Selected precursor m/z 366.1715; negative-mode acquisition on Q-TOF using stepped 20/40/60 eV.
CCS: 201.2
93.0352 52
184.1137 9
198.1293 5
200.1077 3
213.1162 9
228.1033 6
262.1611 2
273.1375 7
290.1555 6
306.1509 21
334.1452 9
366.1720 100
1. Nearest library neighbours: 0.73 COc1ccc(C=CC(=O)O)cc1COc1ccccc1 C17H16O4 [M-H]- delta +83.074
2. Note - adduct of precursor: [M-H]-
3. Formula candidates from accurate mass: C22H25NO4 (+1.1 ppm), C13H24F3N7S (+5.9 ppm), C17H23F2N5O2 (-8.7 ppm); 52 CHNOPSFCl formulas within 10 ppm
4. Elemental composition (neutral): C22H25NO4
5. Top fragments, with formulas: 334.1452 C21H20NO3-; 306.1509 C20H20NO2-; 290.1555 C20H20NO-; 273.1375 C16H19NO3-; 228.1033 C14H14NO2-; 213.1162 C14H15NO-; 184.1137 C13H14N-; 93.0352 C6H5O-
6. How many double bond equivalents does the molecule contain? 11
7. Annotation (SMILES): COC(=O)C1(NC(=O)c2ccc(COc3ccccc3)cc2)CCCCC1
8. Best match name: methyl 1-[4-(phenoxymethyl)benzamido]cyclohexane-1-carboxylate
